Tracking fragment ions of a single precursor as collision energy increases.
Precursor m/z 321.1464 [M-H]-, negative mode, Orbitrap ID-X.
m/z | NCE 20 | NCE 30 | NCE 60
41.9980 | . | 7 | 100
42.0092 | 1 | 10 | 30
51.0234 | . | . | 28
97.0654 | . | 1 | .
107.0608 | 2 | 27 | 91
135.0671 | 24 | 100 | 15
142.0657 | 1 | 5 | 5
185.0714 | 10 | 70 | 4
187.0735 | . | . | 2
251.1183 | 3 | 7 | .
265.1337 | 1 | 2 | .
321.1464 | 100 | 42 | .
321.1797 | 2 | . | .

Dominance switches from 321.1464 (C17H17N6O-) to 41.9980 (CNO-) across the collision energy range.
Write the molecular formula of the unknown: C17H18N6O. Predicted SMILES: Cc1ccnc2ccc(C(=O)NC3(c4nn[nH]n4)CCCC3)cc12.
